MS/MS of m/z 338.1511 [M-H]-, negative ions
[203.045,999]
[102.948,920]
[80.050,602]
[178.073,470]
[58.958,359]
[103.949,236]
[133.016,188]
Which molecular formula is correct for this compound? C16H22FN3O4
Can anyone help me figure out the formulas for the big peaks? 203.045 C10H7N2O3-; 178.073 C9H10N2O2-; 80.050 C5H6N-
SMILES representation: COc1cc(C(=O)N(C)C)ccc1NC(=O)N1CCC(F)(CO)C1
Instrument: Orbitrap ID-X
Energy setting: NCE 60
